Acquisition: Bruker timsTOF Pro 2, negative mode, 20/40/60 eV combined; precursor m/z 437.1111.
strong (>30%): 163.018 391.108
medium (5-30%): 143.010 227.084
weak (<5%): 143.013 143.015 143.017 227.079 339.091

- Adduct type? [M+HCOO]-
- Monoisotopic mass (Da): 392.1148
- Based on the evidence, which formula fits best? C20H16F4N2O2
- Ion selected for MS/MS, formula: C21H17F4N2O4-
- Annotate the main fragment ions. 391.108 C20H15F4N2O2-, 163.018 C7H3F4-
- Compound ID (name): 3-fluoro-N-{2-[2-(4-methylphenyl)-1,3-oxazol-4-yl]ethyl}-4-(trifluoromethyl)benzamide
- SMILES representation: Cc1ccc(-c2nc(CCNC(=O)c3ccc(C(F)(F)F)c(F)c3)co2)cc1
